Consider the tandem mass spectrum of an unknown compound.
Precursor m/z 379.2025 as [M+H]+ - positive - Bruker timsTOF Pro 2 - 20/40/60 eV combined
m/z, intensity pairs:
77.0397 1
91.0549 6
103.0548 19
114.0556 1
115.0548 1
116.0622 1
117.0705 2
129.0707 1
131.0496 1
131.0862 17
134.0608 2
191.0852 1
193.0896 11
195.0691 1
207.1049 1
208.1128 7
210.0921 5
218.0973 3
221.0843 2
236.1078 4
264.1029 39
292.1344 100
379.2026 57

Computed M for [M+H]+: 379.2025 - 1.0073 = 378.1952
Candidates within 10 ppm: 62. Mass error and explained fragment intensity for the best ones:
C16H26N8OS +0.5 ppm, 94%
C14H28FN6O3P +2.0 ppm, 95%
C23H26N2O3 +2.3 ppm, 99%
C13H24F2N8O3 +3.4 ppm, 92%
C18H27ClN6O +4.6 ppm, 85%
Of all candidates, C23H26N2O3 explains the product ions best (+2.3 ppm, RDBE 12).
Annotated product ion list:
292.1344 C19H18NO2+, loss of morpholine (C4H9NO)
264.1029 C17H14NO2+, loss of C6H13NO
208.1128 C15H14N+, loss of C8H13NO3
193.0896 C14H11N+, loss of C9H16NO3
131.0862 C10H11+, loss of C13H16N2O3
103.0548 C8H7+, loss of C15H20N2O3
91.0549 C7H7+, loss of C16H20N2O3
Possible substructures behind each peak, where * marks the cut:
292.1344 *C(=O)c1ccc(C)c(NC(=O)C2(c3ccccc3)CCC2)c1
131.0862 *C1(c2ccccc2)CCC1
91.0549 *c1ccc(C)c(*)c1
Everything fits Cc1ccc(C(=O)N2CCOCC2)cc1NC(=O)C1(c2ccccc2)CCC1, a C23H26N2O3 molecule.
